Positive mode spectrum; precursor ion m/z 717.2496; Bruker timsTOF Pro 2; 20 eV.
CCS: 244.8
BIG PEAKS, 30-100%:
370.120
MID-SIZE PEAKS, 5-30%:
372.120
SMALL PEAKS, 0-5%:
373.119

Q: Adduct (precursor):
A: [2M+Na]+
Q: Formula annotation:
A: C17H21N3O3S
